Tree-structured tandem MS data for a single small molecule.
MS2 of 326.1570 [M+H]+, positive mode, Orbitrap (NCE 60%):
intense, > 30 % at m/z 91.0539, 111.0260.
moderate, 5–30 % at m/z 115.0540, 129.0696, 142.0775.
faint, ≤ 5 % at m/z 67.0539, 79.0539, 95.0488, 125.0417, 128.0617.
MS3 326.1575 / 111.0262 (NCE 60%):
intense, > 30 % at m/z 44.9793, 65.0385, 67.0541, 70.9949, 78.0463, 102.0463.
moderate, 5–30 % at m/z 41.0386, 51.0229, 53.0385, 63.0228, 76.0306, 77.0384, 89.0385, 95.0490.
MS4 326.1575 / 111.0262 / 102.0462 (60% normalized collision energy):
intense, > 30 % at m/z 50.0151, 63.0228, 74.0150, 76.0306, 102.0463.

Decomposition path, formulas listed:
C20H24NOS+, minus C14H17NO gives C6H7S+
1. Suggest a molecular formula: C20H23NOS
2. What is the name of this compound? 3-(3-methylthiophen-2-yl)-1-{6-phenyl-2-azaspiro[3.3]heptan-2-yl}propan-1-one
3. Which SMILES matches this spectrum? c1cccc(C2CC3(C2)CN(C(=O)CCc2sccc2C)C3)c1
